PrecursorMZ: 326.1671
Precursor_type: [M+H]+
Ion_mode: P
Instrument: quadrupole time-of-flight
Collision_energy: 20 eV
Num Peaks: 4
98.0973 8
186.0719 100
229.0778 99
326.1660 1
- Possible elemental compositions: C21H24ClN (+0.3 ppm), C19H20FN3O (+2.4 ppm), C22H19N3 (+5.9 ppm), C13H25ClFN3O3 (+9.2 ppm); 30 CHNOPSFCl formulas within 10 ppm
- Best-fit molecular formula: C19H20FN3O
- Give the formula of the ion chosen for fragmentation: C19H21FN3O+
- Major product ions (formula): 229.0778 C13H10FN2O+; 186.0719 C12H9FN+; 98.0973 C6H12N+
- What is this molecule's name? 1-[(4-fluorophenyl)(pyridin-2-yl)methyl]-3,3-bis(prop-2-en-1-yl)urea
- Structure, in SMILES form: C=CCN(CC=C)C(=O)NC(c1ccc(F)cc1)c1ccccn1
